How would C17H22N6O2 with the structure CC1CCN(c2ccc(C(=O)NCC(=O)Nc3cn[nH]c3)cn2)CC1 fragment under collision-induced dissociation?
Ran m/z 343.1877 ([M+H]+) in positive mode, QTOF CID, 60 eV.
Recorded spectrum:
+++ [over 30%]: 133.0404	162.0667	175.1235	176.1305	203.1178	230.1285	232.1453. ++ [5 to 30%]: 98.0974.
CCS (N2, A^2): 197.5
